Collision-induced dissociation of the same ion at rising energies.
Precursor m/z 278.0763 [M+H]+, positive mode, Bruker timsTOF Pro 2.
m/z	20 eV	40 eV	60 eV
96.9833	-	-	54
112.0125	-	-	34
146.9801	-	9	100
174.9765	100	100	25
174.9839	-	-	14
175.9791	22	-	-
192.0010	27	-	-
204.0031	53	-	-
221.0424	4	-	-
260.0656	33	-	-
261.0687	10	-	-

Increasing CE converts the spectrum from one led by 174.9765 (C7H2ClF2O+) to one led by 146.9801 (C6H2ClF2+).
Give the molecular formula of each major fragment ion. 260.0656 C12H13ClF2NO+, 204.0031 C8H5ClF2NO+, 174.9765 C7H2ClF2O+, 146.9801 C6H2ClF2+, 112.0125 C6H2F2+. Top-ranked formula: C12H14ClF2NO2. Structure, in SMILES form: c1(Cl)cc(F)c(C(=O)NCCC(O)CC)cc1F. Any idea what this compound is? 4-chloro-2,5-difluoro-N-(3-hydroxypentyl)benzamide.
